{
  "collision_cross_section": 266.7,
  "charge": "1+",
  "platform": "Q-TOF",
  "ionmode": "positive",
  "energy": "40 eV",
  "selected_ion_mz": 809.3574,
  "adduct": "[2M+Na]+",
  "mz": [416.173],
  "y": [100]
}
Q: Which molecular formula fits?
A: C18H27N5O3S
Q: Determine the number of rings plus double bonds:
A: 8
